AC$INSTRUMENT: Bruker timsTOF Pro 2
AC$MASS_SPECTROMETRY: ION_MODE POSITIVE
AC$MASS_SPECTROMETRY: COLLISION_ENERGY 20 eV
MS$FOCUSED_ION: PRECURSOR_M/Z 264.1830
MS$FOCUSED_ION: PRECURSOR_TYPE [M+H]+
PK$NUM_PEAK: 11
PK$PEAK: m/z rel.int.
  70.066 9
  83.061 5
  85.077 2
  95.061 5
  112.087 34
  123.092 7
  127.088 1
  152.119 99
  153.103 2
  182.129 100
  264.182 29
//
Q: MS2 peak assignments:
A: 182.129 C9H16N3O+, 152.119 C8H14N3+, 112.087 C5H10N3+
Q: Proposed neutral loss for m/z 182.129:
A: C4H6N2
Q: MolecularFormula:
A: C13H21N5O
Q: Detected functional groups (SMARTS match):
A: secondary amine; pyrazole
Q: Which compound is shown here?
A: [1-(4-methyl-1H-pyrazol-1-yl)propan-2-yl][(5-propyl-1,2,4-oxadiazol-3-yl)methyl]amine
Q: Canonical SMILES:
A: CCCc1nc(CNC(C)Cn2cc(C)cn2)no1
